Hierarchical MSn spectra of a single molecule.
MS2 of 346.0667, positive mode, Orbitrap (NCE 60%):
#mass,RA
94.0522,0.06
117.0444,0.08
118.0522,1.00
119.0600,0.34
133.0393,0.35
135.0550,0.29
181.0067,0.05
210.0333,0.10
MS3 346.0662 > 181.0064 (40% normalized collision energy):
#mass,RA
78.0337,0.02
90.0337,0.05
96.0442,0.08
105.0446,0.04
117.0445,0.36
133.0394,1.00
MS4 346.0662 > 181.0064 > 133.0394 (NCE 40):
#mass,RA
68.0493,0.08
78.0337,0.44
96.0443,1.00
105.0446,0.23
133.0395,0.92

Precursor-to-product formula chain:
C13H14F2N3O4S+ -(C6H9F2NO2)-> C7H5N2O2S+ -(OS)-> C7H5N2O+
Selected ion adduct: [M+H]+. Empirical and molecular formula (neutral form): C13H13F2N3O4S. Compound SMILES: O=C(O)C1CN(S(=O)(=O)c2c[nH]c3ncccc23)CCC1(F)F.
